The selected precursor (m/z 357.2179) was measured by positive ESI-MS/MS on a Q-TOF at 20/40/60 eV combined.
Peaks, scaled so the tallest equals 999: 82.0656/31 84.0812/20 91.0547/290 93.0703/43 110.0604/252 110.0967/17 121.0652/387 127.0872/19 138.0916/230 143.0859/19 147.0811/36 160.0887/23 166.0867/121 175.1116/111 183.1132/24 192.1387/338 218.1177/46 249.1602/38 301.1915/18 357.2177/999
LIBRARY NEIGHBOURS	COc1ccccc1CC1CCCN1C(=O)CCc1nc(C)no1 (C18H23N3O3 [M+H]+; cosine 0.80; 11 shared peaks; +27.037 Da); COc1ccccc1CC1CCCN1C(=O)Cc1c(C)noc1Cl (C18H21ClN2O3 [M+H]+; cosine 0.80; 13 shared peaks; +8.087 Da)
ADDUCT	[M+H]+
FORMULA	C21H28N2O3
SMILES	CCc1noc(CC)c1CC(=O)N1CCCC1Cc1ccccc1OC
